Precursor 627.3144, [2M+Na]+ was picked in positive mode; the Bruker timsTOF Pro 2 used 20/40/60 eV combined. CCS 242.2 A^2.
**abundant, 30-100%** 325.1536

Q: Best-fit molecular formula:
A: C17H22N2O3
